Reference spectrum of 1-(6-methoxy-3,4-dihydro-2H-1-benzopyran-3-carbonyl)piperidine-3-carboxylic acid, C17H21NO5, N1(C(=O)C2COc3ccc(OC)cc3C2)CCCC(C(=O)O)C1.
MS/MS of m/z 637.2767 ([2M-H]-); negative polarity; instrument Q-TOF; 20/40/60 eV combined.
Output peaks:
128.0713 <13.8>, 161.0513 <4.5>, 163.0773 <2.4>, 274.1451 <12.9>, 318.1332 <100.0>.
CCS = 239.3
